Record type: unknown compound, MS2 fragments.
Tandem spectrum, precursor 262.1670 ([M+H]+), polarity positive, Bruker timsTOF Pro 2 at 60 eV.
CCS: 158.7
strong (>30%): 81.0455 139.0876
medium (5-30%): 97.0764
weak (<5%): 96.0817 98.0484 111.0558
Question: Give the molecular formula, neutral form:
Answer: C13H19N5O
Question: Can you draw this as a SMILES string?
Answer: Cc1nnc(C2CCCN(Cc3cc[nH]n3)C2C)o1
